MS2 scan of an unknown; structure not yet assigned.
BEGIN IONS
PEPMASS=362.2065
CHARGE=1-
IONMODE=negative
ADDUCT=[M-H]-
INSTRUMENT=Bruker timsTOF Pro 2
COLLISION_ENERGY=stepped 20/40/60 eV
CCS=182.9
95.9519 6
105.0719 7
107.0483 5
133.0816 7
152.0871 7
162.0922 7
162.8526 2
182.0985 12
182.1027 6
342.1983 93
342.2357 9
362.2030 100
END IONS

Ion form [M-H]-; neutral M computed as 362.2065 + 1.0073 = 363.2138.
Formula: C17H28F3N3O2, +1.1 ppm, RDBE 4 (one of 30 candidates at 10 ppm).
Product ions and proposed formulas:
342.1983 C17H26F2N3O2-, loss of hydrogen fluoride (FH)
182.0985 C10H13FNO-, loss of C7H14F2N2O
162.0922 C10H12NO-, loss of C7H15F3N2O
133.0816 C7H11F2-, loss of C10H16FN3O2
107.0483 C7H7O-, loss of C10H20F3N3O
The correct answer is N-[3-(aminomethyl)cyclopentyl]-5-(trifluoromethyl)-9-oxa-2-azaspiro[5.5]undecane-2-carboxamide, C17H28F3N3O2, SMILES NCC1CCC(NC(=O)N2CCC(C(F)(F)F)C3(CCOCC3)C2)C1.
